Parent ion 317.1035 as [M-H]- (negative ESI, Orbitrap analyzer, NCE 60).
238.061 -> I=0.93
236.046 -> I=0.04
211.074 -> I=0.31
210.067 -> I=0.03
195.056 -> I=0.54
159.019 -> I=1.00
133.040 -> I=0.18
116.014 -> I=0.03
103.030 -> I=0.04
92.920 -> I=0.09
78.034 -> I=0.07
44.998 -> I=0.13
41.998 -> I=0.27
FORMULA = C18H14N4O2
PRECURSOR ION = C18H13N4O2-
FRAGMENTS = 238.061 C13H8N3O2-; 211.074 C12H9N3O-; 195.056 C12H7N2O-; 159.019 C8H3N2O2-; 41.998 CNO-
SMILES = c1cccc(NC(=O)c2cccnc2)c1NC(=O)c1cccnc1
NAME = N,N'-(1,2-phenylene)dinicotinamide
